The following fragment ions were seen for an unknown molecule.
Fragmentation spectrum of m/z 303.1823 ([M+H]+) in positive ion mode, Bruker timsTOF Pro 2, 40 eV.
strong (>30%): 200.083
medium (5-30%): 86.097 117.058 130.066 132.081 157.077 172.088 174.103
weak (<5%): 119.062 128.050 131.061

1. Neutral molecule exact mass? 302.1743
2. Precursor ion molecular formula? C16H23N4O2+
3. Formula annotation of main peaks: 200.083 C11H10N3O+; 174.103 C10H12N3+; 157.077 C10H9N2+
4. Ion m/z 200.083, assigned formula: C11H10N3O+
5. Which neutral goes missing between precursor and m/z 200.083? C5H13NO
6. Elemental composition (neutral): C16H22N4O2
7. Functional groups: alcohol; urea; benzene ring; pyrazole
8. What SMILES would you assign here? Cc1cn(-c2ccccc2)nc1NC(=O)NCC(O)C(C)C
